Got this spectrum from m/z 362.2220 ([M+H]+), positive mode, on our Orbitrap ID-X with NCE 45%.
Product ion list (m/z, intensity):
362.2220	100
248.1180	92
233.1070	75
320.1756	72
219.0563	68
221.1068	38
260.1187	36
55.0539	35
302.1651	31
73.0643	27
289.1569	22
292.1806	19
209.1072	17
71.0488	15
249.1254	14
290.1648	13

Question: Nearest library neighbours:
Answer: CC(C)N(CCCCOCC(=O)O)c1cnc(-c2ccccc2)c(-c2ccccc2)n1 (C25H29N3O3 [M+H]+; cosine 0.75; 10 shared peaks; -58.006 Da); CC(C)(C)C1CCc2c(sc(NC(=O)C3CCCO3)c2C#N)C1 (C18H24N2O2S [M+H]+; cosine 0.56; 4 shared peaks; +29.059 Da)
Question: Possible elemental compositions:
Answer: C15H28F5N3O (-1.5 ppm), C23H27N3O (-1.9 ppm), C12H29F2N5O5 (+2.9 ppm); 12 CHNOPSFCl formulas within 5 ppm
Question: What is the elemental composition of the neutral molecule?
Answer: C23H27N3O
Question: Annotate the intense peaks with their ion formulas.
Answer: 320.1756 C20H22N3O+, 302.1651 C20H20N3+, 260.1187 C17H14N3+, 248.1180 C16H14N3+, 233.1070 C16H13N2+, 221.1068 C15H13N2+, 73.0643 C4H9O+, 55.0539 C4H7+
Question: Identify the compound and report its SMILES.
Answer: CC(C)N(CCCCO)c1cnc(-c2ccccc2)c(-c2ccccc2)n1
